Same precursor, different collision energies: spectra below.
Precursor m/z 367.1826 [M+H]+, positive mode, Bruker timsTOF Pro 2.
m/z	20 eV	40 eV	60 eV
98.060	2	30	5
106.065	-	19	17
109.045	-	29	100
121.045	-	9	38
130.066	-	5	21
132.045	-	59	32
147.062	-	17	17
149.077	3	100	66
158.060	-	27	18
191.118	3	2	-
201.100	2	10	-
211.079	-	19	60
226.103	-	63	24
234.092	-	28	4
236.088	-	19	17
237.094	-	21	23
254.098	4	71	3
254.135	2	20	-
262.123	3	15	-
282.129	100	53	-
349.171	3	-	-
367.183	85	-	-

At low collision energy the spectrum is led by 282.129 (C18H17FNO+); at high energy, 109.045 (C7H6F+) takes over.
{"fragments": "282.129 C18H17FNO+, 254.135 C17H17FN+, 254.098 C16H13FNO+, 237.094 C16H12FN+, 236.088 C16H11FN+, 226.103 C15H13FN+, 211.079 C14H10FN+, 158.060 C10H8NO+", "formula": "C22H23FN2O2", "smiles": "O=C(Nc1cccc(CN2CCCC2=O)c1)C1(c2cccc(F)c2)CCC1"}
